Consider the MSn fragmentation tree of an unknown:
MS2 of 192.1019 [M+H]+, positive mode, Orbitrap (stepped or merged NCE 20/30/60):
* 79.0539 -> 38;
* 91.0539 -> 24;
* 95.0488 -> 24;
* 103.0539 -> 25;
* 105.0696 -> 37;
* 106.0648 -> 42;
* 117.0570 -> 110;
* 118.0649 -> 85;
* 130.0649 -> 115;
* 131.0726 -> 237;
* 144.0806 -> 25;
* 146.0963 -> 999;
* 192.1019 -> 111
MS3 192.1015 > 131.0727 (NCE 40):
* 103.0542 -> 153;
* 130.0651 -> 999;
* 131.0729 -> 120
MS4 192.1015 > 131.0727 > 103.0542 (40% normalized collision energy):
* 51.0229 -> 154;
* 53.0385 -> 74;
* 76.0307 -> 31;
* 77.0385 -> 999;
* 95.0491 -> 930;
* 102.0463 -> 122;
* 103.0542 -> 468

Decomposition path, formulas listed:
C11H14NO2+ -(C2H5O2)-> C9H9N+ -(CH2N)-> C8H7+
Q: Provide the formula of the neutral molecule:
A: C11H13NO2
Q: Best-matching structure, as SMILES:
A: CC1CC(C(=O)O)c2ccccc2N1
